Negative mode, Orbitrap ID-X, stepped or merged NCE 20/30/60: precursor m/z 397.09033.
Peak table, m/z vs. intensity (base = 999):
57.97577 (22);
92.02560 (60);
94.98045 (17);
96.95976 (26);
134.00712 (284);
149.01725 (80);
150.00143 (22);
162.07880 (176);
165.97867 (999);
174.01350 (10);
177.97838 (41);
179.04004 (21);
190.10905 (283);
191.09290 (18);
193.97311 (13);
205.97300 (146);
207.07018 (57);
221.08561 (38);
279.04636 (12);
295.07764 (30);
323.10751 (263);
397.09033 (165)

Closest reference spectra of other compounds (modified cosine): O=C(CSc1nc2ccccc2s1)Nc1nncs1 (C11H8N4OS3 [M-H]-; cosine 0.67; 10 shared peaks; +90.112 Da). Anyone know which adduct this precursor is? [M-H]-. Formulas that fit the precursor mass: C14H24Cl2F4N2S (+0.7 ppm), C14H23FN2O6S2 (-1.4 ppm), C18H18N6OS2 (-1.9 ppm); 101 CHNOPSFCl formulas within 5 ppm. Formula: C18H18N6OS2. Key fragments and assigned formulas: 205.97300 C9H4NOS2-; 190.10905 C9H12N5-; 165.97867 C7H4NS2-; 162.07880 C7H8N5-; 134.00712 C7H4NS-. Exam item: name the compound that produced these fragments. 2-(1,3-benzothiazol-2-ylsulfanyl)-N-[5-cyano-2-(diethylamino)-4-pyrimidinyl]acetamide. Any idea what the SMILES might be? CCN(CC)c1ncc(C#N)c(NC(=O)CSc2nc3ccccc3s2)n1.
